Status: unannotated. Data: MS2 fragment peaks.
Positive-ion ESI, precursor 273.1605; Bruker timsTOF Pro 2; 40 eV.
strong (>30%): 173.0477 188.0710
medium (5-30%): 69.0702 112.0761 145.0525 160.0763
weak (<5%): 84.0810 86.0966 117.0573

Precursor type [M+H]+; M(neutral) = 273.1605 - 1.0073 = 272.1532 Da.
How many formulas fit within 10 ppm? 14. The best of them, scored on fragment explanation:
C9H20N8S +0.2 ppm, 82%
C16H20N2O2 +2.7 ppm, 100%
C11H21ClN6 +5.9 ppm, 72%
C16H20N2O2 was retained as the molecular formula: +2.7 ppm, RDBE 8, best fragment agreement.
Consistent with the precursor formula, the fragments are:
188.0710 C11H10NO2+, loss of piperidine (C5H11N)
173.0477 C10H7NO2+, loss of C6H14N
160.0763 C10H10NO+, loss of C6H11NO
145.0525 C9H7NO+, loss of C7H14NO
117.0573 C8H7N+, loss of C8H14NO2
112.0761 C6H10NO+, loss of C10H11NO
69.0702 C5H9+, loss of C11H12N2O2
Proposed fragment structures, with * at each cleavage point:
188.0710 *C(=O)c1c(C)[nH]c2ccc(OC)cc12
160.0763 *c1c(C)[nH]c2ccc(OC)cc12
112.0761 *C(=O)N1CCCCC1
69.0702 *CCCCC*
So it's COc1ccc2[nH]c(C)c(C(=O)N3CCCCC3)c2c1, which fits C16H20N2O2.
